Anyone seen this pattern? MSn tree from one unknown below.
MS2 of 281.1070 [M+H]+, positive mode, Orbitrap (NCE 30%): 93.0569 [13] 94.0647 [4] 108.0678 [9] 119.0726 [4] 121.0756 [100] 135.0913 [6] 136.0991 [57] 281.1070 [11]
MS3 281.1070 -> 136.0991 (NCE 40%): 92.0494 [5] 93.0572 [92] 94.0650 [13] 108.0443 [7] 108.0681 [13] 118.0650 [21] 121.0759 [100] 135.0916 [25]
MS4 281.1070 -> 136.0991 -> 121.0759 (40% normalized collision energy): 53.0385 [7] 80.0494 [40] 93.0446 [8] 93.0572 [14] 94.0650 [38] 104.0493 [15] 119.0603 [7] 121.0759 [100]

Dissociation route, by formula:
C12H17N4O2S+ -(C4H5N2O2S)-> C8H12N2+ -(CH3)-> C7H9N2+
{"formula": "C12H16N4O2S", "smiles": "CCN(c1cccnc1C)S(=O)(=O)c1ccnn1C"}
